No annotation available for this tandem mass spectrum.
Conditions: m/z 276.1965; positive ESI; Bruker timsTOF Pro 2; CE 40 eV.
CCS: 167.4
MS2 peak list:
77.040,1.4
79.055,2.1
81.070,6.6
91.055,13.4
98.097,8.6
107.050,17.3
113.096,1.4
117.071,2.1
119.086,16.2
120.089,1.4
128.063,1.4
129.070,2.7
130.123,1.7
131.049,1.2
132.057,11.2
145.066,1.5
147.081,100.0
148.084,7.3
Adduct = [M+H]+
Formula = C17H25NO2
Smiles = COC1CCCC(NC2CCCc3c(O)cccc32)C1
Name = 5-[(3-methoxycyclohexyl)amino]-5,6,7,8-tetrahydronaphthalen-1-ol
